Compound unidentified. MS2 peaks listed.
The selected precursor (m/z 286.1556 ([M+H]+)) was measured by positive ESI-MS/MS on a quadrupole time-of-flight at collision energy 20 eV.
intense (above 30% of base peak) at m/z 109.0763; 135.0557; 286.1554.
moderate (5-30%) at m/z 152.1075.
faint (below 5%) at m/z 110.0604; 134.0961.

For [M+H]+ the neutral molecule weighs 286.1556 - 1.0073 = 285.1483.
Filtering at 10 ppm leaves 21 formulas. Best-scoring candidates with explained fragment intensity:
C13H20FN3O3 -1.9 ppm, 99%
C16H19N3O2 +2.1 ppm, 99%
C9H16FN9O +7.5 ppm, 99%
C13H23N3O2S -9.7 ppm, 99%
Result: C16H19N3O2 (+2.1 ppm, RDBE 9). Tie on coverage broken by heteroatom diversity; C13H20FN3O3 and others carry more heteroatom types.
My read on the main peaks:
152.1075 C9H14NO+, loss of C7H6N2O
135.0557 C7H7N2O+, loss of C9H13NO
109.0763 C6H9N2+, loss of C10H11NO2
Candidate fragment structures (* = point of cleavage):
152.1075 *NCC(O)Cc1ccccc1
135.0557 *C(=O)Nc1ccncc1C
109.0763 *Nc1ccncc1C
Answer: C16H19N3O2, Cc1cnccc1NC(=O)NCC(O)Cc1ccccc1
